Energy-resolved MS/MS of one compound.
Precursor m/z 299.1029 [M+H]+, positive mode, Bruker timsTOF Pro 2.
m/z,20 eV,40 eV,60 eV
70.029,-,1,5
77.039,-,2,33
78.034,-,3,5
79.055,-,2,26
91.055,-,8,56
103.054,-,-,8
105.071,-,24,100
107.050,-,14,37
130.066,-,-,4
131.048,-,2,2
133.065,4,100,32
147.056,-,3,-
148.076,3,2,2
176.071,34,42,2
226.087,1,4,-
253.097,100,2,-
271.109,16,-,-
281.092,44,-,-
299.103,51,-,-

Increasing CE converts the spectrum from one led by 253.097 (C15H13N2O2+) to one led by 105.071 (C8H9+).
- Provide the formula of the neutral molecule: C16H14N2O4
- Assigned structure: O=C(O)c1ccc(C(=O)N2CCOc3ccccc3C2)cn1
